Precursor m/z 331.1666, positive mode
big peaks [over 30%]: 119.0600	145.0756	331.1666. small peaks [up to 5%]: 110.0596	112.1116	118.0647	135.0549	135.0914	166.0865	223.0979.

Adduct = [M+H]+
Neutral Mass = 330.1593
Formula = C19H18N6
Fragments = 145.0756 C9H9N2+, 119.0600 C7H7N2+
Groups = pyridine, imidazole, pyrimidine
Smiles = Cc1ccc2nc(CNc3cc(-c4ccccn4)nc(C)n3)cn2c1
Instrument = Orbitrap ID-X
Collision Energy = NCE 20/30/60 merged
